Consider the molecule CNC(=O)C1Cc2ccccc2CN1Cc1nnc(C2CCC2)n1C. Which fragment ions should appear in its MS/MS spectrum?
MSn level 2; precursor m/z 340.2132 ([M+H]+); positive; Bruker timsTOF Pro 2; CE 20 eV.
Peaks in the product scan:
<moz>281.177 203.118 340.214 132.081 309.171 144.081 150.104</moz>
<int>1.00 0.25 0.18 0.11 0.03 0.03 0.03</int>
<ion>"C17H21N4+" "C12H15N2O+" "C19H26N5O+" "C9H10N+" "C18H21N4O+" "C10H10N+" "C8H12N3+"</ion>
